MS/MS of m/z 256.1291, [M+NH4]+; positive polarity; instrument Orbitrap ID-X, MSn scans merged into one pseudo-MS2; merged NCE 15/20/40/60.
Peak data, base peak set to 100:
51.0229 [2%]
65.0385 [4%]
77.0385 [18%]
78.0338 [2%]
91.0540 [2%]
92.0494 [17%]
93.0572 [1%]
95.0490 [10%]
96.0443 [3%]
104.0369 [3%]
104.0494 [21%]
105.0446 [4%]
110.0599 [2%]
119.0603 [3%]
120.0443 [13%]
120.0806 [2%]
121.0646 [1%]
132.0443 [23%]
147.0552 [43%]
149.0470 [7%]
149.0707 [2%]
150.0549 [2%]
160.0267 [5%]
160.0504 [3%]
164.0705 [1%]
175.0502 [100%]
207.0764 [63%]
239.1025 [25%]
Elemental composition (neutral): C11H14N2O4
Give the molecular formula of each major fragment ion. 239.1025 C11H15N2O4+, 207.0764 C10H11N2O3+, 175.0502 C9H7N2O2+, 147.0552 C8H7N2O+, 132.0443 C8H6NO+, 120.0443 C7H6NO+, 104.0494 C7H6N+, 77.0385 C6H5+
Any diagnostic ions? 77.0385 = phenyl
How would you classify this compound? Benzene and substituted derivatives
Notes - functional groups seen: methoxy, carbamate, benzene ring
Structure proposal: COC(=O)Nc1ccc(C)c(NC(=O)OC)c1
Name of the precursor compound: Obtucarbamate A
